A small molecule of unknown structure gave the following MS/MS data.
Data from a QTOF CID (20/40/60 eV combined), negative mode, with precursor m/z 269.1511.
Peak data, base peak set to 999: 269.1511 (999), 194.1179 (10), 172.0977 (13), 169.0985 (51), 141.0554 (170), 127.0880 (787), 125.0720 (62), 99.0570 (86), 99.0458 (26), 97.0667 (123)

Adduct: [M-H]-
Precursor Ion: C13H21N2O4-
Fragments: 141.0554 C7H9O3-, 127.0880 C6H11N2O-, 97.0667 C6H9O-
Formula: C13H22N2O4
Rdbe: 4
Smiles: CNC(=O)C1CCCN1C(=O)CC(C)(C)CC(=O)O
